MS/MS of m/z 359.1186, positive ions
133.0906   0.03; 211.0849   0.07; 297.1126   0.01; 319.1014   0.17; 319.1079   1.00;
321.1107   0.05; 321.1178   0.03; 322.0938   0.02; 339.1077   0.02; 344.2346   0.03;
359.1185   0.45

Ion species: [M+Na]+
Formula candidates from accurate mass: C19H22ClFO2 (+0.4 ppm), C17H18F2N2O3 (+2.5 ppm), C10H21N6O5P (-5.1 ppm), C18H25O2PS (-5.7 ppm); 64 CHNOPSFCl formulas within 10 ppm
Elemental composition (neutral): C17H18F2N2O3
Common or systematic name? 3-({[2-(difluoromethoxy)phenyl]methyl}amino)-4-methoxy-N-methylbenzamide
Can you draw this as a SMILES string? CNC(=O)c1ccc(OC)c(NCc2ccccc2OC(F)F)c1
Instrument: Bruker timsTOF Pro 2
Collision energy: 20 eV
CCS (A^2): 178.1
